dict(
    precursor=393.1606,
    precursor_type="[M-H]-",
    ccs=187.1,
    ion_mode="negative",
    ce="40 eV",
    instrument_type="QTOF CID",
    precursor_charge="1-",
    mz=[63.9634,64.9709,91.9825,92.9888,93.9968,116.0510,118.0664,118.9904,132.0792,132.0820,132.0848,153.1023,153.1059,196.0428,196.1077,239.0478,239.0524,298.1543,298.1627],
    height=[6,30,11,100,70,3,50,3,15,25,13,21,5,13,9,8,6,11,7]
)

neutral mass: 394.1675
precursor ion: C18H25N4O4S-
fragments: 298.1543 C17H20N3O2-, 196.0428 C9H10NO2S-, 153.1023 C8H13N2O-, 132.0820 C9H10N-, 118.0664 C8H8N-, 93.9968 CH4NO2S-, 92.9888 CH3NO2S-, 64.9709 HO2S-
formula: C18H26N4O4S
rdbe: 8
groups: lactam, sulfonamide, urea, benzene ring, piperidine
smiles: CNS(=O)(=O)Cc1ccc(CNC(=O)N2CCCC3C(=O)N(C)CC32)cc1
